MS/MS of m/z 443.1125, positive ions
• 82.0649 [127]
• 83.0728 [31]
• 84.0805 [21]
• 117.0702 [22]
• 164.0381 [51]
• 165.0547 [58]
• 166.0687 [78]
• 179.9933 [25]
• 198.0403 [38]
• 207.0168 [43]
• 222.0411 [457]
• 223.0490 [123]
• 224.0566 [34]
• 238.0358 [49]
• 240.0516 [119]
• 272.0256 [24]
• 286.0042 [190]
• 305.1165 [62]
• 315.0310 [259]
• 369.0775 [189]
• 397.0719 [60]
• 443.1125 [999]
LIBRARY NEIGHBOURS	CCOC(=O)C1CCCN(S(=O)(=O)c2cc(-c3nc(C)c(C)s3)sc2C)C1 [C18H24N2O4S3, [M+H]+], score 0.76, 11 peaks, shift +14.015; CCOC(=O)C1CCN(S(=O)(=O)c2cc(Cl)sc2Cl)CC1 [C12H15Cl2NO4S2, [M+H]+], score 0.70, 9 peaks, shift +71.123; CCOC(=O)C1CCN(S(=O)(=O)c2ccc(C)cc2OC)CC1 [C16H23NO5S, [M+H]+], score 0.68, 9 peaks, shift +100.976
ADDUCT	[M+H]+
FORMULA	C19H26N2O4S3
FRAGMENTS	397.0719 C17H21N2O3S3+, 369.0775 C16H21N2O2S3+, 222.0411 C11H12NS2+, 164.0381 C5H10NO3S+, 82.0649 C5H8N+
SMILES	CCOC(=O)C1CCN(S(=O)(=O)c2cc(-c3nc(C(C)(C)C)cs3)cs2)CC1
NAME	ETHYL 1-{[4-(4-TERT-BUTYL-1,3-THIAZOL-2-YL)THIOPHEN-2-YL]SULFONYL}PIPERIDINE-4-CARBOXYLATE
INSTRUMENT	Orbitrap ID-X
COLLISION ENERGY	merged NCE 20/45/60
